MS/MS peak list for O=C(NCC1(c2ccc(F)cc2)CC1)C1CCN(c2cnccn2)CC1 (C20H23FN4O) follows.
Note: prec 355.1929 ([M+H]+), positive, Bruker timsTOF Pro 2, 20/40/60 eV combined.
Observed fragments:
High [above 30% of base peak]:
355.1937 [C20H24FN4O+],108.0564
Mid [5-30%]:
162.1033,190.0982 [C10H12N3O+],121.0455 [C8H6F+],149.0769 [C10H10F+],109.0456 [C7H6F+],82.0655 [C5H8N+],134.0725,165.0915 [C8H11N3O+],81.0451 [C4H5N2+]
Low [below 5%]:
101.0392,150.0739 [C9H9FN+],145.0762 [C9H9N2+],172.0880
